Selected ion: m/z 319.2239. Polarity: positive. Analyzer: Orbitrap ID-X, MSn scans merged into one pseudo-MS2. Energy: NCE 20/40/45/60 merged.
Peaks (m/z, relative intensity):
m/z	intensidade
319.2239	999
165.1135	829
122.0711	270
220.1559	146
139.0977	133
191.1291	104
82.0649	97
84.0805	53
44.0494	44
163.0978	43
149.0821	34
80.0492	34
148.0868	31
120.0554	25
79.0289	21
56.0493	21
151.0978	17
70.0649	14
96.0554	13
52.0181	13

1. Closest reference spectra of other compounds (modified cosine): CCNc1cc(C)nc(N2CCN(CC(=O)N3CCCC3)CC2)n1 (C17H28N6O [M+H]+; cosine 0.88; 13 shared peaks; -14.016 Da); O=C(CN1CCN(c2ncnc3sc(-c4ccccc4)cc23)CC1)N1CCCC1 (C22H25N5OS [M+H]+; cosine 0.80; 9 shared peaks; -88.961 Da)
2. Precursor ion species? [M+H]+
3. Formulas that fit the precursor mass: C16H26N6O (-0.6 ppm), C16H34N2S2 (+0.9 ppm), C18H29F3O (-1.3 ppm), C15H30N2O5 (+3.6 ppm); 7 CHNOPSFCl formulas within 5 ppm
4. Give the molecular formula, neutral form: C16H26N6O
5. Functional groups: amide, tertiary amine, piperazine, pyrrolidine
6. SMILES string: CN(C)c1ccc(N2CCN(CC(=O)N3CCCC3)CC2)nn1
7. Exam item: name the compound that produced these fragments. 2-{4-[6-(dimethylamino)pyridazin-3-yl]piperazin-1-yl}-1-(pyrrolidin-1-yl)ethan-1-one
